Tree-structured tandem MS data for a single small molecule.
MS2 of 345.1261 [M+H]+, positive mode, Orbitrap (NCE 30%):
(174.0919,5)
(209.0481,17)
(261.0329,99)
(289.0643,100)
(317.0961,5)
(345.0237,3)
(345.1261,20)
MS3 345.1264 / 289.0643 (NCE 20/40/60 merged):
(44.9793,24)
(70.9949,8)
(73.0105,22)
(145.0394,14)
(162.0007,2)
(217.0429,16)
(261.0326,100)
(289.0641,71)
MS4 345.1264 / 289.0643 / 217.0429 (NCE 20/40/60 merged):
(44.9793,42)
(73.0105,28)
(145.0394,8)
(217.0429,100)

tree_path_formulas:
C18H21N2O3S+, minus C4H8 gives C14H13N2O3S+, minus C3H4O2 gives C11H9N2OS+
{"formula": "C18H20N2O3S", "smiles": "CCCCOc1ccc(-c2nc(C)c(C(=O)OCC)s2)cc1C#N"}
